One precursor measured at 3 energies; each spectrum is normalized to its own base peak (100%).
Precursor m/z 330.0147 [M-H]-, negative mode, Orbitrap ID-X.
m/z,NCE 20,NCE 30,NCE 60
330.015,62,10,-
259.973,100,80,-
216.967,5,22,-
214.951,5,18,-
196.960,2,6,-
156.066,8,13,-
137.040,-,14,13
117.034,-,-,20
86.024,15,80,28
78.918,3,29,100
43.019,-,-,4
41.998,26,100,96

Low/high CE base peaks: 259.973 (C9H8BrFNO2-) / 78.918 (Br-).
formula: C13H15BrFNO3
smiles: OC(C)(C(=O)NC1CC(O)C1)c1ccc(F)c(Br)c1
